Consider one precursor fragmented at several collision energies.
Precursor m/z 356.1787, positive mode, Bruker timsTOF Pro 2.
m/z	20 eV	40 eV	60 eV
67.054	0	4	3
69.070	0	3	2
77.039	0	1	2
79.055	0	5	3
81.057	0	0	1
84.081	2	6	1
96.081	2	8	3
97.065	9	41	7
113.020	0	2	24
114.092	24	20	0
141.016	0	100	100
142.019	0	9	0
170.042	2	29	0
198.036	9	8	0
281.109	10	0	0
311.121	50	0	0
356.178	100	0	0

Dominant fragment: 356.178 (C17H24F2N3O3+) at low energy, 141.016 (C7H3F2O+) at high energy.
1. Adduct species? [M+H]+
2. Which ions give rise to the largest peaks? 311.121 C15H17F2N2O3+; 170.042 C8H6F2NO+; 141.016 C7H3F2O+; 114.092 C6H12NO+; 113.020 C6H3F2+; 97.065 C6H9O+
3. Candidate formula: C17H23F2N3O3
4. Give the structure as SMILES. CN(C)C1(CNC(=O)CNC(=O)c2cc(F)cc(F)c2)CCOCC1
